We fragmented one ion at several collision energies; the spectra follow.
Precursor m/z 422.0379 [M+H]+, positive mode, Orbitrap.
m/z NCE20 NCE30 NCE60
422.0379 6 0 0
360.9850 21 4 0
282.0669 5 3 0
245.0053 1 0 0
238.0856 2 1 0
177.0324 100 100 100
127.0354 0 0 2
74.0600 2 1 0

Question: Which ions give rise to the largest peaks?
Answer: 360.9850 C15H10BrF4O+, 177.0324 C8H5F4+
Question: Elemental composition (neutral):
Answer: C17H16BrF4NO2
Question: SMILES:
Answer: C(Oc1ccc(Br)cc1CNCCO)c1ccc(F)c(C(F)(F)F)c1
Question: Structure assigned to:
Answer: USP25/28 inhibitor AZ1
